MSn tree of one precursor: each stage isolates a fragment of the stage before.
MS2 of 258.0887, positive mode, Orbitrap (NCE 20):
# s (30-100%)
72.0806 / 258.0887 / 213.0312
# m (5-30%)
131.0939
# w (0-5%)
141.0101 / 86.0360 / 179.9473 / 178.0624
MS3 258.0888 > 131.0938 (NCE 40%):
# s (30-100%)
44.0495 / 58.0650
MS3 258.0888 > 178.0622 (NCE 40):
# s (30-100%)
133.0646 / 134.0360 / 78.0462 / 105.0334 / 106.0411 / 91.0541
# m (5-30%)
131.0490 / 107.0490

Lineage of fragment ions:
C12H17ClNO3+ -(C6H4ClO)-> C6H13NO2+
1. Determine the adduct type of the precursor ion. [M+H]+
2. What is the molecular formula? C12H16ClNO3
3. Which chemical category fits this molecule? Benzene and substituted derivatives / Phenoxyacetic acid derivatives
4. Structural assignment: CN(C)CCOC(=O)COc1ccc(Cl)cc1
5. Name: meclofenoxate
